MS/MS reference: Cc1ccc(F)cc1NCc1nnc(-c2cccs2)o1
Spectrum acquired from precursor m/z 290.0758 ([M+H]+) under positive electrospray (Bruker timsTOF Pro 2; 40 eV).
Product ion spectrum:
91.055:24 109.011:27 109.045:132 110.006:119 110.053:45 110.990:282 111.061:29 136.056:28 138.072:999 153.012:294
CCS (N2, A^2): 232.7
